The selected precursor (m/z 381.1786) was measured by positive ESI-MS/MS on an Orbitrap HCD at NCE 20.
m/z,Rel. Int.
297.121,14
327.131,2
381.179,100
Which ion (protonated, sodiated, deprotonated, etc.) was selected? [M+H]+. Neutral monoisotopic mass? 380.1709. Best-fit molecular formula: C18H20N8O2. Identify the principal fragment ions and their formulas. 297.121 C13H13N8O+. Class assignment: Organoheterocyclic compounds > Imidazopyrimidines > Purines and purine derivatives. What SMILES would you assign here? Cc1cc2ncnn2cc1Nc1ncc2c(n1)n(C1CCOCC1)c(=O)n2C.
